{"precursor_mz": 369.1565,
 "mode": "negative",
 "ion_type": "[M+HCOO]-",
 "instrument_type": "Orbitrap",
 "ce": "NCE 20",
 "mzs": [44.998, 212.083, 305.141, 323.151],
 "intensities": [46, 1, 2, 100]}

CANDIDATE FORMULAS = C14H25FO7 (-0.4 ppm), C15H24ClF3N2 (+0.9 ppm), C18H20N4O2 (-1.0 ppm), C17H24O6 (+3.1 ppm), C11H20N10S (-3.1 ppm); 18 CHNOPSFCl formulas within 5 ppm
FORMULA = C18H20N4O2
PRECURSOR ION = C19H21N4O4-
FRAGMENTS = 323.151 C18H19N4O2-
NAME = rac-N-[(1R,3S)-3-carbamoylcyclopentyl]-4-(6-methylpyridazin-3-yl)benzamide
SMILES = Cc1ccc(-c2ccc(C(=O)NC3CCC(C(N)=O)C3)cc2)nn1
